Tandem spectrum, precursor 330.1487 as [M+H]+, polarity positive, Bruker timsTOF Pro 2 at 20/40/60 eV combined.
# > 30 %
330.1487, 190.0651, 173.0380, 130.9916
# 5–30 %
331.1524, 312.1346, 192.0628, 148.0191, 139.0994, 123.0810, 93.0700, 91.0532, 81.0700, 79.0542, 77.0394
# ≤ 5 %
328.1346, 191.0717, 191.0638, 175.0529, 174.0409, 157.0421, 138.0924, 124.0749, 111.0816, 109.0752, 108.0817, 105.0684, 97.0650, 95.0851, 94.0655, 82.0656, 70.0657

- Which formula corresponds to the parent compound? C14H23N3O4S
- Which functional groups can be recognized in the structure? alcohol, sulfonamide, imidazole
- Putative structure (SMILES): CC(C)n1cnc(S(=O)(=O)NC2CC(O)C23CCOCC3)c1
- Can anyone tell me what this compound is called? N-[(1R,3R)-3-hydroxy-7-oxaspiro[3.5]nonan-1-yl]-1-(propan-2-yl)-1H-imidazole-4-sulfonamide
